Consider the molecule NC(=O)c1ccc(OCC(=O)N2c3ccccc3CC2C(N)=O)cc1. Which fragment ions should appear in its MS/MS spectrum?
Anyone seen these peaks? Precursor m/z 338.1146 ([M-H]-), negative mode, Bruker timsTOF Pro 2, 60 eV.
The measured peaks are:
93.0351=1.000
118.0299=0.572
136.0411=0.287
CCS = 183.7
